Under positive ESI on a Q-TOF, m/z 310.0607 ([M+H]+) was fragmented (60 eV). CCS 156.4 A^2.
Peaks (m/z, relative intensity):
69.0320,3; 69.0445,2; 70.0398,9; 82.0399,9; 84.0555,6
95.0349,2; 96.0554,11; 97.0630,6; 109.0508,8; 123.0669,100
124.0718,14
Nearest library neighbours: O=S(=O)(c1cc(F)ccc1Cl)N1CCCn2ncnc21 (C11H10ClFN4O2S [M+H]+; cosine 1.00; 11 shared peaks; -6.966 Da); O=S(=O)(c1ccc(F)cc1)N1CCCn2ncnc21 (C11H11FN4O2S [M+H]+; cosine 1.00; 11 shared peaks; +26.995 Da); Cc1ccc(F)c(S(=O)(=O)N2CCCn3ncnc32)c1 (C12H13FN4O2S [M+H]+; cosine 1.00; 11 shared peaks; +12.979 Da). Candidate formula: C11H11N5O4S. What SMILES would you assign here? O=[N+]([O-])c1ccccc1S(=O)(=O)N1CCCn2ncnc21.
